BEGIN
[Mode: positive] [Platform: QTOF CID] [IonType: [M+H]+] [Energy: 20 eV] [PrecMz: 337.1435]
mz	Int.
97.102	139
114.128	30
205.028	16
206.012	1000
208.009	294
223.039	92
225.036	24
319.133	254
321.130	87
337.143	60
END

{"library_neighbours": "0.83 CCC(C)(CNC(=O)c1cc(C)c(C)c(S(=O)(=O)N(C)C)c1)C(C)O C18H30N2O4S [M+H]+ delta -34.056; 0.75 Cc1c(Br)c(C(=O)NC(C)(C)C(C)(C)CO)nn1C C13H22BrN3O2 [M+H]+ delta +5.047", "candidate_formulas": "C15H26Cl2N2O2 (-2.7 ppm), C16H21ClN4O2 (+2.7 ppm), C22H21FS (+4.2 ppm); 63 CHNOPSFCl formulas within 10 ppm", "formula": "C16H21ClN4O2", "rdbe": "8", "smiles": "CCC(NC(=O)c1cc(Cl)ccc1-n1cncn1)C(O)C(C)C"}
